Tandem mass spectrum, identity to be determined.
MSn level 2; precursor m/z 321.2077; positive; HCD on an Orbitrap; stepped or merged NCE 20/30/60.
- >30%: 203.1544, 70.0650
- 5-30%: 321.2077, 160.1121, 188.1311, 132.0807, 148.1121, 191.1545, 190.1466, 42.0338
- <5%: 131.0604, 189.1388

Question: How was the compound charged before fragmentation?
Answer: [M+H]+
Question: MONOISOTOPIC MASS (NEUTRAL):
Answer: 320.2001
Question: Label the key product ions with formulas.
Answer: 203.1544 C13H19N2+; 191.1545 C12H19N2+; 190.1466 C12H18N2+; 188.1311 C12H16N2+; 160.1121 C11H14N+; 148.1121 C10H14N+; 132.0807 C9H10N+; 70.0650 C4H8N+
Question: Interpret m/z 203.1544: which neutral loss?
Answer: C7H6N2
Question: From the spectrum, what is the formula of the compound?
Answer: C20H24N4
Question: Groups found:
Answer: tertiary amine, aniline nitrogen, benzene ring, piperazine, imidazole
Question: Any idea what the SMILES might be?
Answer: Cc1ccc(N2CCN(Cc3nc4ccccc4[nH]3)CC2)cc1C
